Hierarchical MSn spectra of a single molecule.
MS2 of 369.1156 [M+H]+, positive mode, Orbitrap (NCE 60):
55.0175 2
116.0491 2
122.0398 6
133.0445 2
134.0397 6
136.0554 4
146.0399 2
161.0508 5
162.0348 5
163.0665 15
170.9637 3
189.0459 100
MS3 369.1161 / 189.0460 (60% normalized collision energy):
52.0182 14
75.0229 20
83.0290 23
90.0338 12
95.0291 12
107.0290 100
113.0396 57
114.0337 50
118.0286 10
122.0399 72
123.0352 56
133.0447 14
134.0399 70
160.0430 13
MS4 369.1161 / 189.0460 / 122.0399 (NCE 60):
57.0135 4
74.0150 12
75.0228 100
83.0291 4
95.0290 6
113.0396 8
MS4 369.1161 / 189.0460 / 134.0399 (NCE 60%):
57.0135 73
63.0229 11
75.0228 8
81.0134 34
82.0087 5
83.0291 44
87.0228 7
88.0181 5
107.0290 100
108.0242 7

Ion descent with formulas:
C19H15F2N4O2+, minus C9H9FN2O gives C10H6FN2O+, minus C3HNO gives C7H5FN+
C19H15F2N4O2+, minus C9H9FN2O gives C10H6FN2O+, minus C2HNO gives C8H5FN+
Question: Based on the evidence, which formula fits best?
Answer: C19H14F2N4O2
Question: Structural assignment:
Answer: C(=C)C(=O)Nc1cc(NC(=O)c2cnn(-c3ccccc3F)c2)ccc1F
